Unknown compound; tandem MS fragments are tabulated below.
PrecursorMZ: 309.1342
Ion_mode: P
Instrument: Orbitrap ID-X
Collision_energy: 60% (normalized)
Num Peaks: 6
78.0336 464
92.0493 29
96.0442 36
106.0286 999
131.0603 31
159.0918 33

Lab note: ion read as [M+H]+, so M = 309.1342 - 1.0073 = 308.1269 Da.
formula_candidates=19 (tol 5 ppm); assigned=C17H16N4O2; error=-1.3 ppm; rdbe=12
Observed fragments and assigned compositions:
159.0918 C10H11N2+, loss of C7H6N2O2
106.0286 C6H4NO+, loss of C11H13N3O
96.0442 C5H6NO+, loss of C12H11N3O
78.0336 C5H4N+, loss of C12H13N3O2
The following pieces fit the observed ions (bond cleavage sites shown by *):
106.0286 *C(=O)c1cccnc1
78.0336 *c1cccnc1
The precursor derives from nifenazone (C17H16N4O2), SMILES Cc1c(NC(=O)c2cccnc2)c(=O)n(-c2ccccc2)n1C.
